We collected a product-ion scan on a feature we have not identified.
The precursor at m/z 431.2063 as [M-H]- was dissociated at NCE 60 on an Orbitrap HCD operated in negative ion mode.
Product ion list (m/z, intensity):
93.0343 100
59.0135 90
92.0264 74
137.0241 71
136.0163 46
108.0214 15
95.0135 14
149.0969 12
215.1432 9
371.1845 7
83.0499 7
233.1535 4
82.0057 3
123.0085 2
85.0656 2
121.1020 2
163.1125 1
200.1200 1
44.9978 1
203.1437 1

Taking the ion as [M-H]-, the neutral mass is 431.2063 + 1.0073 = 432.2136 Da.
64 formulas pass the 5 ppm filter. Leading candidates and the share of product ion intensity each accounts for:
C18H33N4O6P -0.5 ppm, 100%
C17H29FN6O6 +0.7 ppm, 100%
C19H33ClN4O5 -0.9 ppm, 100%
C24H32O7 -2.8 ppm, 98%
Fragment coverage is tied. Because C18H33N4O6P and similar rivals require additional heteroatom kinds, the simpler C24H32O7 is chosen (-2.8 ppm; RDBE 9).
So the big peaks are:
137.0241 C7H5O3-, loss of C17H26O4
136.0163 C7H4O3-, loss of C17H27O4
108.0214 C6H4O2-, loss of C18H27O5
95.0135 C5H3O2-, loss of C19H28O5
93.0343 C6H5O-, loss of C18H26O6
92.0264 C6H4O-, loss of C18H27O6
59.0135 C2H3O2-, loss of C22H28O5; acetate or sugar cross-ring ion
Substructure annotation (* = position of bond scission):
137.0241 *OC(=O)c1ccc(O)cc1
136.0163 *OC(=O)c1ccc(O)cc1
93.0343 *c1ccc(O)cc1
92.0264 *c1ccc(O)cc1
The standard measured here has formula C24H32O7 and structure CC(=O)OC1CC(O)(C(C)C)C2C(OC(=O)c3ccc(O)cc3)CC3(C)OC3CC12C.
